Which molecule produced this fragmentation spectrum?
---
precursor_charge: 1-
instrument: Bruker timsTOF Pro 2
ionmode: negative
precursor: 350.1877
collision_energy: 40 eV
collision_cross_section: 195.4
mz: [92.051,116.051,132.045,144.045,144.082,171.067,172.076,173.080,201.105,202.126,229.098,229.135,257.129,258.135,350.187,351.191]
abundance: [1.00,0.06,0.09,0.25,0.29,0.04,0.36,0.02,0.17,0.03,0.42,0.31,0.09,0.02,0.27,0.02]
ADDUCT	[M-H]-
FORMULA	C21H25N3O2
SMILES	CC(C)NC(=O)c1cccc2c1CCCN2CC(=O)Nc1ccccc1
